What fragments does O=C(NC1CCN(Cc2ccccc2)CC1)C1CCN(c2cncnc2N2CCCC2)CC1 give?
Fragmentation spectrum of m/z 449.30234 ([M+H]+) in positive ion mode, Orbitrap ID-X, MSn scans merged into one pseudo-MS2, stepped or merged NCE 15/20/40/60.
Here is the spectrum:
m/z (Th) | 82.06496 | 91.05408 | 123.07897 | 150.10244 | 151.11026 | 163.09767 | 172.11200 | 174.12772 | 175.09781 | 231.16048 | 259.15521 | 449.30196
I | 0.05 | 0.55 | 0.03 | 0.23 | 0.06 | 0.03 | 0.03 | 0.10 | 0.02 | 0.03 | 0.05 | 1.00
